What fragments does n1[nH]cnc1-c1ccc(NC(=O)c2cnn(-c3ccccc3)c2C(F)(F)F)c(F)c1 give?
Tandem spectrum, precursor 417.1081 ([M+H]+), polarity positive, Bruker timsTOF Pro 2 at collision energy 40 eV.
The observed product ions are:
picco 134.0408: 7 / picco 172.0384: 7 / picco 179.0734: 29 / picco 180.0581: 54 / picco 200.0389: 17 / picco 205.0527: 10 / picco 219.0373: 13 / picco 239.0435: 100 / picco 274.0781: 5 / picco 289.0656: 9 / picco 301.0854: 5 / picco 302.0815: 9 / picco 309.0725: 6 / picco 329.0872: 13 / picco 330.0821: 10 / picco 349.0911: 10 / picco 357.0903: 45 / picco 377.0963: 55 / picco 397.1025: 17 / picco 417.1088: 53
